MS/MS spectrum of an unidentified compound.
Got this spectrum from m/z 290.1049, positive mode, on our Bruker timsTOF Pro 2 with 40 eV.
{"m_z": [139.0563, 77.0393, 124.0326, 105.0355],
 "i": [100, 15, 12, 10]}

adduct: [M+H]+
formula: C13H12FN5O2
smiles: O=c1c2cnn(C)c2nnn1Cc1ccc(OC)c(F)c1
